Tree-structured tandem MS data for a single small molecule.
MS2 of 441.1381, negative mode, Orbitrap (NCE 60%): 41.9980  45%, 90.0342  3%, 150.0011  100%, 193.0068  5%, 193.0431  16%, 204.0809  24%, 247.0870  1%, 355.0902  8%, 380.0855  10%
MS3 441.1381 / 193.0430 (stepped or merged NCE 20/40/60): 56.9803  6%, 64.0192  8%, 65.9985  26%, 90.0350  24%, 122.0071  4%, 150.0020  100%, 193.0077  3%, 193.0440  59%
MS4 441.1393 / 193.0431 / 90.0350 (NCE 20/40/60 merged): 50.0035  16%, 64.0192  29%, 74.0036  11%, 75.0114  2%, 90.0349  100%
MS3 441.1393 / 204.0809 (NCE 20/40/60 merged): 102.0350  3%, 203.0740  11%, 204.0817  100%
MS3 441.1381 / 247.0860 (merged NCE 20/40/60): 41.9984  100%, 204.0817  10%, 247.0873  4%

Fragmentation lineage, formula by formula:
C25H21N4O2S-, minus C16H12N2O gives C9H9N2OS-
C25H21N4O2S-, minus C9H10N2OS gives C16H11N2O-
Ionization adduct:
[M-H]-
Formula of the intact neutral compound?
C25H22N4O2S
Give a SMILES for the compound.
CN1CCc2c(sc(NC(=O)c3cc(-c4ccccc4)nc4ccccc34)c2C(N)=O)C1
